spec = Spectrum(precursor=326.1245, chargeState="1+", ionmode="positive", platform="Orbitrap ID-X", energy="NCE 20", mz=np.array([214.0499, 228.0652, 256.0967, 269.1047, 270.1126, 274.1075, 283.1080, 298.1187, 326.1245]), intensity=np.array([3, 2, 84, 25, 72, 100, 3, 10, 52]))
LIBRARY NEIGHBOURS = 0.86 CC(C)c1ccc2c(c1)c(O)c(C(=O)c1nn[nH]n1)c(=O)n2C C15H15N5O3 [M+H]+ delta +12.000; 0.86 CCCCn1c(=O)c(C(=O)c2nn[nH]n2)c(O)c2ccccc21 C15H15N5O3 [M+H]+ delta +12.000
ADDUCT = [M+H]+
FORMULA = C16H15N5O3
FRAGMENTS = 256.0967 C15H14NO3+, 214.0499 C12H8NO3+
NAME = 6-hydroxy-1,1,2-trimethyl-5-(1H-tetraazol-5-ylcarbonyl)-1,2-dihydro-4H-pyrrolo[3,2,1-ij]quinolin-4-one
SMILES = CC1n2c(=O)c(C(=O)c3nn[nH]n3)c(O)c3cccc(c32)C1(C)C
